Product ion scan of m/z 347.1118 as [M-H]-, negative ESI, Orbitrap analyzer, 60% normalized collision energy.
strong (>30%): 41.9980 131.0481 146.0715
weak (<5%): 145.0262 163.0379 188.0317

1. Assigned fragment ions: 146.0715 C8H8N3-, 145.0262 C7H4F3-, 131.0481 C7H5N3-, 41.9980 CNO-
2. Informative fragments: 41.9980 = cyanate
3. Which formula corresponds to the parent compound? C17H15F3N4O
4. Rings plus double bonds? 11
5. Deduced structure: Cn1c(CCNC(=O)c2ccc(C(F)(F)F)cc2)nc2cccnc21
6. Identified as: N-(2-{3-METHYL-3H-IMIDAZO[4,5-B]PYRIDIN-2-YL}ETHYL)-4-(TRIFLUOROMETHYL)BENZAMIDE
